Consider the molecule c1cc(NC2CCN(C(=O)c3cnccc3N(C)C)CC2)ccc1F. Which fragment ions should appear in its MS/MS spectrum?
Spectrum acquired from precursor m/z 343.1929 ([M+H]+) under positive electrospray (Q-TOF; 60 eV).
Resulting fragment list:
peak_mz = { 79.0422, 80.0499, 93.0580, 94.0656, 106.0534, 107.0628, 121.0769, 133.0765, 135.0549, 149.0712, 151.0872, 232.1454 };
int = { 24, 16, 14, 16, 15, 100, 53, 76, 27, 48, 35, 16 };
CCS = 188.7
